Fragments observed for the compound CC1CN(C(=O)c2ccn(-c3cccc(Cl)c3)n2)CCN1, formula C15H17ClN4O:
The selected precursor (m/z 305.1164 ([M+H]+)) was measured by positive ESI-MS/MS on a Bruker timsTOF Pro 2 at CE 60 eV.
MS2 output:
- ABUNDANT: 142.0532, 205.0176
- LESS ABUNDANT: 111.0000, 114.0343, 115.0422, 123.0003, 141.0457, 143.0512, 150.0113, 204.0328
- LOW ABUNDANCE: 75.0233, 170.0486
Ion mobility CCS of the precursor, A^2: 174.3
